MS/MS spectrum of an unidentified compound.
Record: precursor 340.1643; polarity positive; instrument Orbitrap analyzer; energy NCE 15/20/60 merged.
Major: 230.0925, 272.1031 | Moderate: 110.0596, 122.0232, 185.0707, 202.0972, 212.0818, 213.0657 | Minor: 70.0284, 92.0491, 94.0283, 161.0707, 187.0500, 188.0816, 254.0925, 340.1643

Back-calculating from [M+H]+, 340.1643 - 1.0073 yields a neutral mass of 339.1570 Da.
Of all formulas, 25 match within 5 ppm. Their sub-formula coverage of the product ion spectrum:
C9H19F2N9O3 -2.6 ppm, 93%
C19H21N3O3 -3.7 ppm, 100%
C10H23FN7O3P -4.1 ppm, 92%
Given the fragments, C19H21N3O3 is the most plausible formula (-3.7 ppm; RDBE 11).
Fragment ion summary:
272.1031 C14H14N3O3+, loss of C5H8
230.0925 C12H12N3O2+, loss of C7H10O
213.0657 C12H9N2O2+, loss of C7H13NO
212.0818 C12H10N3O+, loss of C7H12O2
202.0972 C11H12N3O+, loss of C8H10O2
185.0707 C11H9N2O+, loss of C8H13NO2
122.0232 C6H4NO2+, loss of C13H18N2O
Substructures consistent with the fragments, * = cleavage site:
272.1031 *Oc1cc(C(=O)Nc2cccc(NC(C)=O)c2)ccn1
230.0925 *Nc1cccc(NC(=O)c2ccnc(O*)c2)c1
213.0657 *Oc1cc(C(=O)Nc2cccc(*)c2)ccn1
212.0818 *Nc1cccc(NC(=O)c2ccnc(*)c2)c1
Final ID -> C1(Oc2cc(C(=O)Nc3cccc(NC(C)=O)c3)ccn2)CCCC1 | C19H21N3O3
